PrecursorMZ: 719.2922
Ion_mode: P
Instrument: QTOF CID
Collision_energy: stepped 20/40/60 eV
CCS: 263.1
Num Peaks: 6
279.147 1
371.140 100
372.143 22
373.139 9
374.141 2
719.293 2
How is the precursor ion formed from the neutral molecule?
[2M+Na]+
What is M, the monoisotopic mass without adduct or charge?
348.1508
Formula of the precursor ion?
C36H48N4NaO6S2+
Predicted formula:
C18H24N2O3S
Key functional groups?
amide; aniline nitrogen; sulfonamide; benzene ring
Which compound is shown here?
2-(cyclohex-1-en-1-yl)-N-[3-(1,1-dioxo-1lambda6,2-thiazolidin-2-yl)-4-methylphenyl]acetamide
Translate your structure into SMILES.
O=S1(=O)CCCN1c1cc(NC(=O)CC2=CCCCC2)ccc1C
